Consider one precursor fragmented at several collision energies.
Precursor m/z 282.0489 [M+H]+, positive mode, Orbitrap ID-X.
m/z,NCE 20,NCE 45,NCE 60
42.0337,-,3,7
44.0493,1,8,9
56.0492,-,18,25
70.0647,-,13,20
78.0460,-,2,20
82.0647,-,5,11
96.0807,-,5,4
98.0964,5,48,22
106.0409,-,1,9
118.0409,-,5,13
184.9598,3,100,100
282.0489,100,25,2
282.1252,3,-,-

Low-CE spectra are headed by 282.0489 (C13H17BrNO+); high-CE spectra are headed by 184.9598 (C7H6BrO+).
Fragmentation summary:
184.9598 C7H6BrO+, 118.0409 C8H6O+, 98.0964 C6H12N+, 82.0647 C5H8N+, 78.0460 C6H6+, 70.0647 C4H8N+, 56.0492 C3H6N+
What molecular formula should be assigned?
C13H16BrNO
Any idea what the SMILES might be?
Brc1ccc2c(c1)CCC1(CCNCC1)O2
